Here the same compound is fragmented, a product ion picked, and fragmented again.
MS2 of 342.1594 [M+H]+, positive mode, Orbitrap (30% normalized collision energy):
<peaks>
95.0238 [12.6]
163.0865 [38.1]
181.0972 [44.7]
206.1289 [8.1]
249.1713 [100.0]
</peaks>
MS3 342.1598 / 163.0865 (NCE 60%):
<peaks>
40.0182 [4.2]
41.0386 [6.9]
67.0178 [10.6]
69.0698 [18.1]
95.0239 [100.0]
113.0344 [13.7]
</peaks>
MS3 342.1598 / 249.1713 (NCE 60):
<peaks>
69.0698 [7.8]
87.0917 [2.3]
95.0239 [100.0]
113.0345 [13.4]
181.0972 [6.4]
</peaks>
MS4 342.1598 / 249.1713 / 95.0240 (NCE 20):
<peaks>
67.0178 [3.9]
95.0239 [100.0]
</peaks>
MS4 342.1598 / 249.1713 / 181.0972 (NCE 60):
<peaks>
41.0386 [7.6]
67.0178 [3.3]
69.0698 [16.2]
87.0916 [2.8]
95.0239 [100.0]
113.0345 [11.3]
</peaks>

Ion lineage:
C14H24N5O3S+, minus C5H13N3O2S gives C9H11N2O+
C14H24N5O3S+, minus CH3NO2S gives C13H21N4O+, minus C9H18N2 gives C4H3N2O+
1. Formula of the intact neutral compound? C14H23N5O3S
2. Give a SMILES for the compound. CNS(=O)(=O)N1CCN(C(=O)c2ccn(C3CCCC3)n2)CC1
